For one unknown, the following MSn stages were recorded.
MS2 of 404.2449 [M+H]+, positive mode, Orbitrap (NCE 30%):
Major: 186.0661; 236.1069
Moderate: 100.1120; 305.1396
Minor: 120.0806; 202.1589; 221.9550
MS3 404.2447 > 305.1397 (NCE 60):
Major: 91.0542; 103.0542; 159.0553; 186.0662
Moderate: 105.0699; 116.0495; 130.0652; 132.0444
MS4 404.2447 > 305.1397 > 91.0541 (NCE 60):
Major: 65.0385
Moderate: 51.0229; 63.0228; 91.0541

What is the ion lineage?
C24H30N5O+ -(C6H13N)-> C18H17N4O+ -(C11H10N4O)-> C7H7+
{"formula": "C24H29N5O", "smiles": "CC1CCN(C(CNC(=O)c2ccccc2Cn2cncn2)c2ccccc2)CC1"}
